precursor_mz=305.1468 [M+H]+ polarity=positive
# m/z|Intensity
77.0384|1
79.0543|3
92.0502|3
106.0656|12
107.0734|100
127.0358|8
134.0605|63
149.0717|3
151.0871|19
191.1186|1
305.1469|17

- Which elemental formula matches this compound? C17H18F2N2O
- Main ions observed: 151.0871 C8H11N2O+, 134.0605 C8H8NO+, 127.0358 C7H5F2+, 107.0734 C7H9N+, 106.0656 C7H8N+
- Rings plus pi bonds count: 9
- Resolved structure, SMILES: CCC(NC(=O)Cc1ccc(C)nc1)c1cc(F)ccc1F
- Instrument: Bruker timsTOF Pro 2
- Which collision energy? 40 eV
- Collision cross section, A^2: 177.7
